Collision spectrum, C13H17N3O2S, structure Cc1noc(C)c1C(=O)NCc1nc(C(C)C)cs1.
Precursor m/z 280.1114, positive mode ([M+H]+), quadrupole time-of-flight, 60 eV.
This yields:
77.0394 = 18; 79.0551 = 11; 82.0295 = 100; 85.0114 = 72; 94.0659 = 3; 97.0116 = 3; 99.0270 = 30; 106.0654 = 2; 107.0729 = 3; 113.0423 = 2; 124.0402 = 2; 125.0300 = 2; 140.0532 = 4
